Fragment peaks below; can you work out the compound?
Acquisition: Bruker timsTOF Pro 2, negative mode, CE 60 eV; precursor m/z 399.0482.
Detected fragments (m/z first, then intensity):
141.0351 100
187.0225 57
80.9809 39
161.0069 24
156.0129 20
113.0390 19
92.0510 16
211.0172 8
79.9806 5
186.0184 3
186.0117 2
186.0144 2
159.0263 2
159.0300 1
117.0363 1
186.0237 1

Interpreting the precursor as [M-H]- gives M = 399.0482 + 1.0073, i.e. 400.0555 Da.
Formula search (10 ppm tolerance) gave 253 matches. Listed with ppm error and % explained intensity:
C17H10F2N6O2S +0.2 ppm, 100%
C13H15F3N2O7S +0.7 ppm, 100%
C19H16N2O4S2 +0.8 ppm, 100%
C18H14FN4O2PS -1.1 ppm, 100%
Candidate C19H16N2O4S2 preferred (+0.8 ppm, RDBE 13); candidates such as C17H10F2N6O2S achieve the same coverage only with more heteroatom kinds.
Going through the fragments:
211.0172 C8H7N2O3S-, loss of C11H8OS
187.0225 C11H7OS-, loss of C8H8N2O3S
156.0129 C6H6NO2S-, loss of C13H9NO2S
80.9809 C4HS-, loss of C15H14N2O4S
79.9806 H2NO2S-, loss of C19H13NO2S
The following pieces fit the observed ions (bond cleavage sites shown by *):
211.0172 *C(=O)NCc1ccc(S(N)(=O)=O)cc1
187.0225 *c1cc2c(s1)-c1ccccc1OC2
156.0129 *c1ccc(S(N)(=O)=O)cc1
79.9806 *S(N)(=O)=O
Everything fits NS(=O)(=O)c1ccc(CNC(=O)c2cc3c(s2)-c2ccccc2OC3)cc1, a C19H16N2O4S2 molecule.
